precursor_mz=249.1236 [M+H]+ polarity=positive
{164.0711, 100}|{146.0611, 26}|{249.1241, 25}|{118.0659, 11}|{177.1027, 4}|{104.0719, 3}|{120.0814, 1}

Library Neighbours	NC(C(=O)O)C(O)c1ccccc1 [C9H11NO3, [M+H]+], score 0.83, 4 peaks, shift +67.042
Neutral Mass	248.1161
Formula	C13H16N2O3
Fragments	177.1027 C10H13N2O+, 146.0611 C9H8NO+, 118.0659 C8H8N+
Smiles	CC(C(=O)O)N(C)C(=O)C1CC1c1cccnc1
Instrument	Bruker timsTOF Pro 2
Collision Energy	20 eV
Ccs	162.9
